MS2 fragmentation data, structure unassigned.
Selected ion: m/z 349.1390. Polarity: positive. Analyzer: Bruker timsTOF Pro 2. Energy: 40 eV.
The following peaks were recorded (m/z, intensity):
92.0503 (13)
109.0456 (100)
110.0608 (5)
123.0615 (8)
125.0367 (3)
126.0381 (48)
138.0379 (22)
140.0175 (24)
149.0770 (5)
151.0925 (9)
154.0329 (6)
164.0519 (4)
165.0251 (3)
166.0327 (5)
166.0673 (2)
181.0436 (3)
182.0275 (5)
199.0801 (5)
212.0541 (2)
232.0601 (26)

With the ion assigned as [M+H]+, the free molecule has mass 349.1390 - 1.0073 = 348.1317.
Elemental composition C18H21FN2O2S (+2.7 ppm, RDBE 9), picked from 84 formulas within 10 ppm.
Identify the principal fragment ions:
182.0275 C8H8NO2S+, loss of C10H14FN
181.0436 C8H9N2OS+, loss of C10H13FO
151.0925 C10H12F+, loss of C8H10N2O2S
149.0770 C10H10F+, loss of C8H12N2O2S
109.0456 C7H6F+, loss of C11H16N2O2S; fluorobenzyl
The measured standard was N-[1-(4-fluorophenyl)-2-methylpropyl]-2-[(5-methylpyridin-2-yl)sulfinyl]acetamide (C18H21FN2O2S), SMILES Cc1ccc(S(=O)CC(=O)NC(c2ccc(F)cc2)C(C)C)nc1.
FYI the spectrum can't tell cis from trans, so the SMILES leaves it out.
